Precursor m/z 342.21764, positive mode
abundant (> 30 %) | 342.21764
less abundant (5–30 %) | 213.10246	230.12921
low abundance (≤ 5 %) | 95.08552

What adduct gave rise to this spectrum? [M+H]+
Which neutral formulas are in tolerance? C20H27N3O2 (+0.1 ppm), C12H29ClFN7O (-0.7 ppm), C15H28ClN7 (+2.6 ppm), C13H24FN9O (+4.6 ppm); 14 CHNOPSFCl formulas within 5 ppm
Give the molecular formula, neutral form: C20H27N3O2
Which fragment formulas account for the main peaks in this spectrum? 230.12921 C13H16N3O+; 213.10246 C13H13N2O+
List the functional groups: amide; alcohol; benzene ring
What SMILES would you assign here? CCc1nc2ccc(C(=O)NC3CCC(CO)CC3)cc2nc1CC
Which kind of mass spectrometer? Orbitrap ID-X
CE: NCE 20%
